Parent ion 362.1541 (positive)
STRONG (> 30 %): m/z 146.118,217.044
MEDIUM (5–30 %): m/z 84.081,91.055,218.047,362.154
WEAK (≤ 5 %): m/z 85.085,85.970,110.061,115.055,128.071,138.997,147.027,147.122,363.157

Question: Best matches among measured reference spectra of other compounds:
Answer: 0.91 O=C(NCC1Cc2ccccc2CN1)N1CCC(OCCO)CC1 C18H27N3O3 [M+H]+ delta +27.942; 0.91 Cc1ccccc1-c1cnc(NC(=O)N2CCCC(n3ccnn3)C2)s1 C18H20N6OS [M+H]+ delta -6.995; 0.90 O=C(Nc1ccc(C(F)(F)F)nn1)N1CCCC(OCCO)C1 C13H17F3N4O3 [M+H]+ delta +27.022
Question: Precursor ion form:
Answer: [M+H]+
Question: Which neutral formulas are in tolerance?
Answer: C18H23N3O3S (+2.2 ppm), C11H26ClFN5O3P (+6.2 ppm), C11H24FN3O9 (-7.8 ppm); 77 CHNOPSFCl formulas within 10 ppm
Question: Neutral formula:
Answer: C18H23N3O3S
Question: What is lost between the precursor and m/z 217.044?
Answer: C7H15NO2
Question: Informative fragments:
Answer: 91.055 = benzyl/tropylium; 84.081 = tetrahydropyridinium (piperidine type)
Question: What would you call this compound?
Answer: N-(5-benzyl-1,3-thiazol-2-yl)-3-(2-hydroxyethoxy)piperidine-1-carboxamide
Question: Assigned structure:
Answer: O=C(Nc1ncc(Cc2ccccc2)s1)N1CCCC(OCCO)C1
Question: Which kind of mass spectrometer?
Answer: Bruker timsTOF Pro 2
Question: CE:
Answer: stepped 20/40/60 eV
Question: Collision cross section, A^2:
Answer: 186.2
